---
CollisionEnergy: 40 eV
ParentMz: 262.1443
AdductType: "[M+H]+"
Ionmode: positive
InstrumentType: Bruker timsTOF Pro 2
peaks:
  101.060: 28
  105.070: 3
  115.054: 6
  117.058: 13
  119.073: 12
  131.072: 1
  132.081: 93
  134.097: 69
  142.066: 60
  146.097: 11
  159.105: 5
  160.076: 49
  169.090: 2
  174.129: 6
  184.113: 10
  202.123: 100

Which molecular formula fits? C15H19NO3
Which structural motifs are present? ester, amide, methoxy, benzene ring
Structure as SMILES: COC(=O)CCCC(=O)N1CCc2cc(C)ccc21
